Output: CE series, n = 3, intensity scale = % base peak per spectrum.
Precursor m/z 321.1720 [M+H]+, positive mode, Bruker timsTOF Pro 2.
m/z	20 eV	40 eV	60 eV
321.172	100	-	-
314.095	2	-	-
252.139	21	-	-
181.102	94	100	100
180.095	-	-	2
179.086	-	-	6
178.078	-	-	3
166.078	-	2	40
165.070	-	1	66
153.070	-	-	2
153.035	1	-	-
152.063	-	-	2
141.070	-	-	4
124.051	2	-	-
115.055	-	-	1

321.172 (C19H21N4O+) rules the low-energy spectrum, and 181.102 (C14H13+) rules the high-energy one.
1. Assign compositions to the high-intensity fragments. 252.139 C17H18NO+; 181.102 C14H13+; 166.078 C13H10+; 165.070 C13H9+
2. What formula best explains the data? C19H20N4O
3. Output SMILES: Cc1cccc(-c2ccc(CNC(=O)CCn3cncn3)cc2)c1
4. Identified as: N-({3'-methyl-[1,1'-biphenyl]-4-yl}methyl)-3-(1H-1,2,4-triazol-1-yl)propanamide
